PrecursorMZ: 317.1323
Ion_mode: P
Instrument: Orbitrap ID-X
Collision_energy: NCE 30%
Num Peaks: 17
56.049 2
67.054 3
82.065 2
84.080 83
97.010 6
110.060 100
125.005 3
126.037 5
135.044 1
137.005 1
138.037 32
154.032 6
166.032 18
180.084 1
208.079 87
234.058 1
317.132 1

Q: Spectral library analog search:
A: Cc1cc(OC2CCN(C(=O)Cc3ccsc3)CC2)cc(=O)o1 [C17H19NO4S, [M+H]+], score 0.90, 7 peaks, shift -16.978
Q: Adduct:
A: [M+H]+
Q: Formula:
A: C17H20N2O2S
Q: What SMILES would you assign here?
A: Cc1cccc(OC2CCN(C(=O)Cc3cccs3)CC2)n1
